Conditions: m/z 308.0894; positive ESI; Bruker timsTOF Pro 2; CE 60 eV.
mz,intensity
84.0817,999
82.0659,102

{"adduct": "[M+H]+", "formula": "C14H17N3OS2", "smiles": "c1cc(C)sc1-c1csc(NC(=O)C2CCCN2C)n1"}
